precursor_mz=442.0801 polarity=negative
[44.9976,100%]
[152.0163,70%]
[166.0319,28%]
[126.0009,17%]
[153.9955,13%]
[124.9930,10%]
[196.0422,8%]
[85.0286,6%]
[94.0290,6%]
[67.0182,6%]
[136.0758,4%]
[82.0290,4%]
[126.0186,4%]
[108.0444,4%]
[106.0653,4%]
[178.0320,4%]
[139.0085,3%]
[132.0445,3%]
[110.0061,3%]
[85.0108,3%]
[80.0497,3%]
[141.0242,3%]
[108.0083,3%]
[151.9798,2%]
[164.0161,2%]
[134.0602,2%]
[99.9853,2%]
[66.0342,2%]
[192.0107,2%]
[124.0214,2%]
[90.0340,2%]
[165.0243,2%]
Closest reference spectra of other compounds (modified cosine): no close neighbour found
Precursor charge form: [M+HCOO]-
Exact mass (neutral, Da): 397.0831
Formulas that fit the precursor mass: C12H20ClN5O6S (-1.0 ppm), C15H18F3NO6S (+3.0 ppm), C17H19NO8S (-3.1 ppm), C16H12ClN9O2 (+4.2 ppm); 89 CHNOPSFCl formulas within 5 ppm
Molecular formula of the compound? C17H19NO8S
Label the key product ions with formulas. 196.0422 C9H10NO2S-, 166.0319 C8H8NOS-, 152.0163 C7H6NOS-, 126.0009 C5H4NOS-, 124.9930 C5H3NOS-, 94.0290 C5H4NO-, 85.0286 C4H5O2-, 44.9976 CHO2-
Neutral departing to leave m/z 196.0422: C9H10O8
Rings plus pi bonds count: 9
What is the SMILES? Cc1oc(=O)oc1COC(=O)C1=C(C2CCCO2)SC2C(C(C)O)C(=O)N12
Which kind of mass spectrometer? Orbitrap ID-X
Energy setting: NCE 60
